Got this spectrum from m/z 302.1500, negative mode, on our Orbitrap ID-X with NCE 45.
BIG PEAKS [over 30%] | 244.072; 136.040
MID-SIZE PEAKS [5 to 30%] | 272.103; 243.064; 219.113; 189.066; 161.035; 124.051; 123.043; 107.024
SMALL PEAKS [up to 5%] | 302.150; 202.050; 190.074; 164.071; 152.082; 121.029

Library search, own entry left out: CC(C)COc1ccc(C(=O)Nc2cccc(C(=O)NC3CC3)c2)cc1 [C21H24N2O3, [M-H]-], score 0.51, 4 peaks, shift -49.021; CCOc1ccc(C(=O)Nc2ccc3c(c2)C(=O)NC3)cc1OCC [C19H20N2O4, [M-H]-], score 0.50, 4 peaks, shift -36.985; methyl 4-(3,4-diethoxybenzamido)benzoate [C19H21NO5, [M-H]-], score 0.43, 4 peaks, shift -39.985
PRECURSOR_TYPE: [M-H]-
Give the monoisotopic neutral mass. 303.1583
What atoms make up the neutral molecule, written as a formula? C16H21N3O3
MS2 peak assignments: 272.103 C14H14N3O3-, 244.072 C12H10N3O3-, 123.043 C5H5N3O-
SMILES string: CCOc1ccc(CNc2nc(=O)cc(C)[nH]2)cc1OCC
